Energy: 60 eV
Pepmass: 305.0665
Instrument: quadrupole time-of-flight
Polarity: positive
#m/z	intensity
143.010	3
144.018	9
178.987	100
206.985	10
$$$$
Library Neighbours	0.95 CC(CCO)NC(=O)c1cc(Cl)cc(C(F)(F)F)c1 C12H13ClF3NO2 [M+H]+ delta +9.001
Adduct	[M+H]+
Formula	C13H12ClF3N2O
Fragments	178.987 C7H3ClF3+, 144.018 C7H3F3+, 143.010 C7H2F3+
Smiles	CC(CC#N)N(C)C(=O)c1cc(Cl)cc(C(F)(F)F)c1
Name	3-chloro-N-(1-cyanopropan-2-yl)-N-methyl-5-(trifluoromethyl)benzamide
